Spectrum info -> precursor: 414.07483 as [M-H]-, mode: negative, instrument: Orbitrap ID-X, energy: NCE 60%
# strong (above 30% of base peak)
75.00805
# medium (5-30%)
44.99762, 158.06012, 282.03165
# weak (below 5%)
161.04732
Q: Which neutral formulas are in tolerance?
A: C21H18ClNO6 (-0.4 ppm), C11H22Cl2F3N5O2S (-0.6 ppm), C17H22ClF4NS2 (+0.7 ppm), C11H24ClF2N3O5S2 (+1.7 ppm); 114 CHNOPSFCl formulas within 5 ppm
Q: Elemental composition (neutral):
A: C21H18ClNO6
